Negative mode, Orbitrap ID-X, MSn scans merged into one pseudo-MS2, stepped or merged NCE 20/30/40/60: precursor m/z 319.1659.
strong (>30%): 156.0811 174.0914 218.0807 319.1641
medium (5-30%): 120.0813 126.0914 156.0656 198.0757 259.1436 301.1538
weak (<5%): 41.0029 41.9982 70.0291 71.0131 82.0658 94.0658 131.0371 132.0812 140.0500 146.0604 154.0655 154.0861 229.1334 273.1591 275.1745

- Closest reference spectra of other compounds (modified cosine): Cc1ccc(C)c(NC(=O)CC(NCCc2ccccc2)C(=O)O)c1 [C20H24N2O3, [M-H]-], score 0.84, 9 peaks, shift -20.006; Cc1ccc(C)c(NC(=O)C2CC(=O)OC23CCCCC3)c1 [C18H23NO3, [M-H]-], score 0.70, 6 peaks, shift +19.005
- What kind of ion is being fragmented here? [M-H]-
- So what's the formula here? C17H24N2O4
- Write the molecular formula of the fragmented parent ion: C17H23N2O4-
- Which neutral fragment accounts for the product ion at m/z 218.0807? C5H11NO
- Top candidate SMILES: C(C)c1ccccc1NC(=O)CC(NCC1CCCO1)C(=O)O
- Assigned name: 4-(2-ethylanilino)-4-oxo-2-(oxolan-2-ylmethylamino)butanoic acid
